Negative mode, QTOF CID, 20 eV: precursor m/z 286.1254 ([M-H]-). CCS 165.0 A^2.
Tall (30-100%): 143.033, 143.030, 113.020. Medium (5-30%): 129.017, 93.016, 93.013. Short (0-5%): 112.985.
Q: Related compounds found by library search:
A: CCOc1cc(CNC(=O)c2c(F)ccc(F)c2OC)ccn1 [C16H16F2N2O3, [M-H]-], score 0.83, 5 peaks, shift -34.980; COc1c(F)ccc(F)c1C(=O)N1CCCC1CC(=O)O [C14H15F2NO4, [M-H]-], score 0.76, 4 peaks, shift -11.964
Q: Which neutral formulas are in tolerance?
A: C14H19F2NO3 (-2.2 ppm), C9H22FN3O4S (+4.1 ppm), C7H19F2N7OS (-4.6 ppm), C9H23ClFN5S (-7.0 ppm), C12H21N3O3S (+8.1 ppm); 23 CHNOPSFCl formulas within 10 ppm
Q: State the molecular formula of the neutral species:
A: C14H19F2NO3
Q: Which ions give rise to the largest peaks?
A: 143.033 C7H5F2O-, 129.017 C6H3F2O-, 113.020 C6H3F2-, 93.013 C6H2F-
Q: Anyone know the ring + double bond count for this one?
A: 5
Q: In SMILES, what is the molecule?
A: COc1c(F)ccc(F)c1C(=O)NCCC(O)C(C)C
